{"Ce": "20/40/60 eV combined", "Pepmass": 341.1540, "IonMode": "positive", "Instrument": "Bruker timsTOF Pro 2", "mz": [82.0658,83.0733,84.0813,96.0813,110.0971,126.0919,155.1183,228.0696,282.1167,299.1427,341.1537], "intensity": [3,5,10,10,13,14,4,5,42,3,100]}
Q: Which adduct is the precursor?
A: [M+H]+
Q: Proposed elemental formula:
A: C16H24N2O4S
Q: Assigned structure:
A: COc1cccc(S(=O)(=O)CCN2CCCC(NC(C)=O)C2)c1
